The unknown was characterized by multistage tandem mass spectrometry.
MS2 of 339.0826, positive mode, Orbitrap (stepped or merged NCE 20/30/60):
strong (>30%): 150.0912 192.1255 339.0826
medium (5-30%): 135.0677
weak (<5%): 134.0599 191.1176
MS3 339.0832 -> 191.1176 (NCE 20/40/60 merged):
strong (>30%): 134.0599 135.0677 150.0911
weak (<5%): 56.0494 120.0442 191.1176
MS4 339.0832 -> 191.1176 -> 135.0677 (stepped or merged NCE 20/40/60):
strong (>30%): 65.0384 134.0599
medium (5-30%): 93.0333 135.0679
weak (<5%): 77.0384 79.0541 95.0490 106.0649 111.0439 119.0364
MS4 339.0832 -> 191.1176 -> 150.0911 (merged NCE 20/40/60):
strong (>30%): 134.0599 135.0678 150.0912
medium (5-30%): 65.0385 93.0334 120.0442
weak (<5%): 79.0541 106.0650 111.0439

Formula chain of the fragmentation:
C15H19N2O3S2+ -(C4H4O2S2)-> C11H15N2O+ -(C3H6N)-> C8H9NO+
C15H19N2O3S2+ -(C4H4O2S2)-> C11H15N2O+ -(C2H3N)-> C9H12NO+
Question: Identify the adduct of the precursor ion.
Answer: [M+H]+
Question: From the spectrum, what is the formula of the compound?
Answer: C15H18N2O3S2
Question: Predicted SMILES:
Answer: COc1ccccc1N1CCN(S(=O)(=O)c2cccs2)CC1
